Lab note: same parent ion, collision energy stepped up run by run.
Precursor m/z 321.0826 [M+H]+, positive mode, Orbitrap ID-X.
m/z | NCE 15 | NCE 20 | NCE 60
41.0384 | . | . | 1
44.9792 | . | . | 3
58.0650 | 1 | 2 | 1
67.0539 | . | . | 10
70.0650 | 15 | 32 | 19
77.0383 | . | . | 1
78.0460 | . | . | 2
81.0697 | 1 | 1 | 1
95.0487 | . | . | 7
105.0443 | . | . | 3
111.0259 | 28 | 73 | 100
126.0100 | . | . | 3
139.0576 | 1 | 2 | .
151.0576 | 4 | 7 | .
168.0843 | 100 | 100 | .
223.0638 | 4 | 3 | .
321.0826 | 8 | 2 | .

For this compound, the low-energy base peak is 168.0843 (C9H14NS+) and the high-energy base peak is 111.0259 (C6H7S+).
1. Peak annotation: 168.0843 C9H14NS+; 111.0259 C6H7S+; 70.0650 C4H8N+
2. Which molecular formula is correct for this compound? C16H17ClN2OS
3. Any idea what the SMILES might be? O=C(Nc1ccccc1Cl)N(CCc1cccs1)C1CC1
